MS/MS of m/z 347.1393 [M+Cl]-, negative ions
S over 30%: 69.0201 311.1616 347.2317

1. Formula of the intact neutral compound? C16H20N6O
2. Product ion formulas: 311.1616 C16H19N6O-, 69.0201 CHN4-
3. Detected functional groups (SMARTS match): amide, benzene ring, indole
4. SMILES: n1ncn(CCCC(=O)Nc2cccc3c2ccn3C(C)C)n1
5. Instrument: Orbitrap ID-X
6. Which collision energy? NCE 20
